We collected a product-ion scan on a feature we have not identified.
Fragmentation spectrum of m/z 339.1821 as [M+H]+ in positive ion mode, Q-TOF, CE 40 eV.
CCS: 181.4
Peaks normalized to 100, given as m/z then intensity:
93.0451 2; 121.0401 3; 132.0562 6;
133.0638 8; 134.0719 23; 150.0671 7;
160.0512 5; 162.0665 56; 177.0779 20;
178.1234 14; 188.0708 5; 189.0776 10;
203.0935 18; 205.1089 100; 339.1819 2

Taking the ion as [M+H]+, the neutral mass is 339.1821 - 1.0073 = 338.1748 Da.
Candidates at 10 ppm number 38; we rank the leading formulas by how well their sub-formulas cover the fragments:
C12H22N10S -0.4 ppm, 100%
C19H22N4O2 +1.6 ppm, 100%
C14H23ClN8 +4.1 ppm, 100%
Tie-break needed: C19H22N4O2 = C12H22N10S on fragment coverage. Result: C19H22N4O2 (+1.6 ppm, RDBE 11).
Can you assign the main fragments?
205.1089 C10H13N4O+, loss of C9H10O
203.0935 C10H11N4O+, loss of C9H12O
189.0776 C9H9N4O+, loss of C10H14O
178.1234 C11H16NO+, loss of C8H7N3O
177.0779 C8H9N4O+, loss of C11H14O
162.0665 C8H8N3O+, loss of C11H15NO
134.0719 C7H8N3+, loss of C12H15NO2
133.0638 C9H9O+, loss of C10H14N4O
132.0562 C7H6N3+, loss of C12H17NO2
Which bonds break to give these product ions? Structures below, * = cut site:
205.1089 *N(CC)C(=O)c1cnc2[nH]c(C)nc2c1
203.0935 *N(CC)C(=O)c1cnc2[nH]c(C)nc2c1
178.1234 *N(CC)C(C)c1cccc(OC)c1
177.0779 *N(*)C(=O)c1cnc2[nH]c(C)nc2c1
Conclusion: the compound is CCN(C(=O)c1cnc2[nH]c(C)nc2c1)C(C)c1cccc(OC)c1, formula C19H22N4O2.
